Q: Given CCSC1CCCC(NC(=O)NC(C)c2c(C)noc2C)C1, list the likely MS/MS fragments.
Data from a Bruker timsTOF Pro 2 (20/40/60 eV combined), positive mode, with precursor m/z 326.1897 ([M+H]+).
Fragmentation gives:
**high** 141.103, 124.076, 82.066, 167.119, 81.070
**mid** 186.095, 98.097, 264.171
